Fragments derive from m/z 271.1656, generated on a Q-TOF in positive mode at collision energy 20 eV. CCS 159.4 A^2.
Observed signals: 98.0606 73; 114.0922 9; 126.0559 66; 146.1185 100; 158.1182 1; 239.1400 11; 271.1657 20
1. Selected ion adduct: [M+H]+
2. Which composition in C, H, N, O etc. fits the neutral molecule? C13H22N2O4
3. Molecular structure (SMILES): COCC1CC(OC)CN1C(=O)CN1CCCC1=O
